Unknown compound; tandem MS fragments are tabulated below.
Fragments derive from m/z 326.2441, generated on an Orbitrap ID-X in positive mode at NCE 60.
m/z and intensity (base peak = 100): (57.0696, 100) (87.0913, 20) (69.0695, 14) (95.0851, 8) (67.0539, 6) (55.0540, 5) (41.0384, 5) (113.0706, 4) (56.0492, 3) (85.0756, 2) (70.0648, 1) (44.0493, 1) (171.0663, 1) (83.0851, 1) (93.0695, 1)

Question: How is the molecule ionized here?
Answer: [M+H]+
Question: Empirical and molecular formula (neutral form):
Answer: C17H31N3O3
Question: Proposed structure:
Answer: CC1(C)CC(NC(=O)N2CCN(C(=O)C(C)(C)C)CC2)CCO1
